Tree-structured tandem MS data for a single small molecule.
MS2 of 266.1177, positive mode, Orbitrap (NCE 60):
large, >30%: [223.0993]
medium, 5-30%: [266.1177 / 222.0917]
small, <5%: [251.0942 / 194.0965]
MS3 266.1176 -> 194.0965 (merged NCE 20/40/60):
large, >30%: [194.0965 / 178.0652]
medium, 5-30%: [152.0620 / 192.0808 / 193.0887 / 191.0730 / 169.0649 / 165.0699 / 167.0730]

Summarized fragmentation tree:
C17H16NO2+ -(C3H4O2)-> C14H12N+
Adduct	[M+H]+
Formula	C17H15NO2
Smiles	COc1ccc2c(-c3ccc(O)c(C)c3)ccnc2c1
